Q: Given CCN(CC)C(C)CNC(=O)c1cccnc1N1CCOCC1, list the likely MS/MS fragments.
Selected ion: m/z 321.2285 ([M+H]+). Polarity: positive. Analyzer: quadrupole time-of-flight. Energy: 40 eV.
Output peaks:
145.077|1.00 [C9H9N2+] 147.056|0.18 [C8H7N2O+] 161.071|0.83 [C9H9N2O+] 163.087|0.13 [C9H11N2O+] 173.071|0.12 [C10H9N2O+] 191.082|0.49 [C10H11N2O2+] 248.140|0.39 [C13H18N3O2+]
CCS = 178.2
